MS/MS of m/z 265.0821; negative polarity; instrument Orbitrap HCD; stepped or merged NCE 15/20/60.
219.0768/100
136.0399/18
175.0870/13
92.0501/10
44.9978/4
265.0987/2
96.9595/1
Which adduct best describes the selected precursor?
[M+HCOO]-
Formulas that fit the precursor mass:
C6H13ClN6O (-0.2 ppm), C6H12F4N2O2 (+1.8 ppm), C11H15ClF2 (+3.9 ppm), C11H12N2O3 (-4.1 ppm); 5 CHNOPSFCl formulas within 5 ppm
Which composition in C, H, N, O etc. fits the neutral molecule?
C11H12N2O3
Fragment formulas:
219.0768 C11H11N2O3-; 175.0870 C10H11N2O-; 136.0399 C7H6NO2-
Functional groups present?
carboxylic acid; urea; benzene ring
Compound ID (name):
4-[(cyclopropylcarbamoyl)amino]benzoic acid
Give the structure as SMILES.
O=C(Nc1ccc(C(=O)O)cc1)NC1CC1
